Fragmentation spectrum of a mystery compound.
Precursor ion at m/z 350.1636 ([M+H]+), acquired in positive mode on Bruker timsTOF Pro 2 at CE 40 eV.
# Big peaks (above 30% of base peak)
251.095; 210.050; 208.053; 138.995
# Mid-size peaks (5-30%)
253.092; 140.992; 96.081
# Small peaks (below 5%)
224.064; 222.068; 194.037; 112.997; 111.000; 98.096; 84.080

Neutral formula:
C18H24ClN3O2
Enter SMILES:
O=C(NC1CCN(CC(=O)N2CCCC2)CC1)c1cccc(Cl)c1
